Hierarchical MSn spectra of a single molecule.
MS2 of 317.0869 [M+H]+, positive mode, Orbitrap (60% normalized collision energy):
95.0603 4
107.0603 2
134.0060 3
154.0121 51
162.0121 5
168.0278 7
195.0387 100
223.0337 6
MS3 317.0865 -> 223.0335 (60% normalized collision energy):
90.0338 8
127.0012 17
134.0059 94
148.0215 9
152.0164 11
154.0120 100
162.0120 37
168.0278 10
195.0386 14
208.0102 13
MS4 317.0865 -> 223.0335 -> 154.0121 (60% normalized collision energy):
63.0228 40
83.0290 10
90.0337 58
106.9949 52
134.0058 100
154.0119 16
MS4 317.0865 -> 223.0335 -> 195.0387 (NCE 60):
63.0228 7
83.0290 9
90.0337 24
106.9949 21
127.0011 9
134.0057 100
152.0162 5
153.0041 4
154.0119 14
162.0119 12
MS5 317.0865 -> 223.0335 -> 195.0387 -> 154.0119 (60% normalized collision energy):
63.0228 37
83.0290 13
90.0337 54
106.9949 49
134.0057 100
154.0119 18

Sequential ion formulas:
C15H14FN4OS+ -(C5H6N2)-> C10H8FN2OS+ -(C3H3NO)-> C7H5FNS+
C15H14FN4OS+ -(C5H6N2)-> C10H8FN2OS+ -(CO)-> C9H8FN2S+ -(C2H3N)-> C7H5FNS+
MolecularFormula: C15H13FN4OS. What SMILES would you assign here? s1c(N(C)CC(=O)Nc2cccnc2)nc2c(F)cccc12.
